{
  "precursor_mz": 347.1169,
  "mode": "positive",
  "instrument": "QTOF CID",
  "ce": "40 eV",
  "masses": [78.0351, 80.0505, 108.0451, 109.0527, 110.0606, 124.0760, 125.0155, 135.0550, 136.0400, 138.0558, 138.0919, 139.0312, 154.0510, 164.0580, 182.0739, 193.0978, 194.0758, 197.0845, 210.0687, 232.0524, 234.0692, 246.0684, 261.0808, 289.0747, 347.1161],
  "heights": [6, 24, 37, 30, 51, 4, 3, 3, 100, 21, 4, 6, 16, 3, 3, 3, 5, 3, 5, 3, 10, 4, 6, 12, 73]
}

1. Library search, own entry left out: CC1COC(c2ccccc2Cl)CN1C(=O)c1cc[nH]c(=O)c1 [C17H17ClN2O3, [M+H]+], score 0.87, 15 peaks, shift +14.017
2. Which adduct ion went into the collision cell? [M+H]+
3. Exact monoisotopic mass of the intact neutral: 346.1084
4. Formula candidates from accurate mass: C18H19ClN2O3 (+3.5 ppm), C10H24Cl2N6OS (-3.8 ppm), C16H21ClF2N2S (+4.1 ppm), C13H19FN4O4S (-4.3 ppm), C23H19ClO (-8.1 ppm); 91 CHNOPSFCl formulas within 10 ppm
5. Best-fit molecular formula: C18H19ClN2O3
6. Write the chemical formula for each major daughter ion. 136.0400 C7H6NO2+; 110.0606 C6H8NO+; 108.0451 C6H6NO+
7. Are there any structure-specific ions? 125.0155 = chlorobenzyl
8. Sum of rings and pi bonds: 10
9. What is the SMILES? CC1COC(c2cccc(Cl)c2)CN1C(=O)c1ccn(C)c(=O)c1
